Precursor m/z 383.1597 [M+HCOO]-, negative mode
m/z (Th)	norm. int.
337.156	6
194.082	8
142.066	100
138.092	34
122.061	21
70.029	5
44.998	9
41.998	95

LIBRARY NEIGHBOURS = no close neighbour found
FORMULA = C20H22N2O3
SMILES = O=C(O)C12CCC(C(=O)NCCc3cnc4ccccc4c3)(CC1)C2
INSTRUMENT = Orbitrap ID-X
COLLISION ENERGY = NCE 60
